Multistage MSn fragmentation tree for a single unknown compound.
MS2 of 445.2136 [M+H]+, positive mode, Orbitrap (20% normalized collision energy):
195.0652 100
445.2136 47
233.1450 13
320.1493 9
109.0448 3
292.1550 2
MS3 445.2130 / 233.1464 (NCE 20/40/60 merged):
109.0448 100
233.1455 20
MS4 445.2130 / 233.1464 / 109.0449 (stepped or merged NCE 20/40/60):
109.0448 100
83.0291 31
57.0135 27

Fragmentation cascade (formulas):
C24H30FN2O5+, minus C10H12O5 gives C14H18FN2+, minus C7H12N2 gives C7H6F+
Formula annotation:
C24H29FN2O5
Propose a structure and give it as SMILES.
COc1cc(C(=O)N2CCCC(C)(C(=O)NCc3ccc(F)cc3)C2)cc(OC)c1OC
